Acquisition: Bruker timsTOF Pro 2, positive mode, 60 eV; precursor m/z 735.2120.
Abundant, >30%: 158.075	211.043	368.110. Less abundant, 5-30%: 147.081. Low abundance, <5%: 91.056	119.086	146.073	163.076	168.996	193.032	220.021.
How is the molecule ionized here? [2M+H]+
Determine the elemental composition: C16H21N3O3S2
The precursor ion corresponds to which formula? C32H43N6O6S4+
Peak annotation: 368.110 C16H22N3O3S2+; 158.075 C6H12N3S+; 147.081 C10H11O+; 119.086 C9H11+
Best-matching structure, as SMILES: CC1(C)Cc2cccc(S(=O)(=O)Nc3nnc(C(C)(C)C)s3)c2O1
